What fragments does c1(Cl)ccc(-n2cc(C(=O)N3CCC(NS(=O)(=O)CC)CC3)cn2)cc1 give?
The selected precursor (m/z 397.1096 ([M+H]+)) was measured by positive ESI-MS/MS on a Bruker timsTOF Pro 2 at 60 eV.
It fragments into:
strong (>30%): 205.0166 [C10H6ClN2O+] 150.0108 142.0533
medium (5-30%): 179.0012 178.0057 177.0221 [C9H6ClN2+] 170.0477 163.0057 138.0110 110.9996 [C6H4Cl+]
Collision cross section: 195.3
